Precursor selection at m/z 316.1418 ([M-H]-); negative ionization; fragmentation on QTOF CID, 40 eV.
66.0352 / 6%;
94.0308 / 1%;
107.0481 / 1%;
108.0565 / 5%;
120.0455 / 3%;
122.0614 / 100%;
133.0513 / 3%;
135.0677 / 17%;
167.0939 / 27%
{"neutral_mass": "317.1488", "formula": "C15H19N5O3", "fragments": "167.0939 C7H11N4O-; 135.0677 C6H7N4-; 122.0614 C7H8NO-; 108.0565 C5H6N3-; 66.0352 C4H4N-", "rdbe": "9", "smiles": "COC1CN(C(=O)c2noc3c2CCCC3)CC1c1c[nH]nn1"}
